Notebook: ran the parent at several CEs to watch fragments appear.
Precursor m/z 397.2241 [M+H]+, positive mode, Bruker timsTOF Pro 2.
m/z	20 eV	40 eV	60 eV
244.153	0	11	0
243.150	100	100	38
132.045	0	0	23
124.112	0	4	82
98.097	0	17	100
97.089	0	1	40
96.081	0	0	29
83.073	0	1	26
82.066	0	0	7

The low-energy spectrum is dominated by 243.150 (C15H19N2O+), the high-energy spectrum by 98.097 (C6H12N+).
Key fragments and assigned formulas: 243.150 C15H19N2O+, 132.045 C8H6NO+, 124.112 C8H14N+, 98.097 C6H12N+, 97.089 C6H11N+, 96.081 C6H10N+, 83.073 C5H9N+. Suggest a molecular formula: C22H28N4O3. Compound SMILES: N#Cc1cccc(OCCCN2CCCCC2c2nnc(C3CCOCC3)o2)c1. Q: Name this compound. 3-(3-{2-[5-(oxan-4-yl)-1,3,4-oxadiazol-2-yl]piperidin-1-yl}propoxy)benzonitrile.
